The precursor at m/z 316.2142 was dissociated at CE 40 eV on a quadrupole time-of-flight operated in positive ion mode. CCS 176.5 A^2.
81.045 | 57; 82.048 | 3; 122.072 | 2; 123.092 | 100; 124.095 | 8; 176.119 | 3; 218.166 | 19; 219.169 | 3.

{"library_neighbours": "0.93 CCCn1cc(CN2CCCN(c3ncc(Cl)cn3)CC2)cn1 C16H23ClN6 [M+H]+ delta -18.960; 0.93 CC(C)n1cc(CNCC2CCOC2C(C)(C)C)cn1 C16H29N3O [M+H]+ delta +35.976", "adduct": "[M+H]+", "formula": "C17H25N5O", "smiles": "CCc1nnc(C23CCC2CCN3Cc2ccn(C(C)C)n2)o1"}
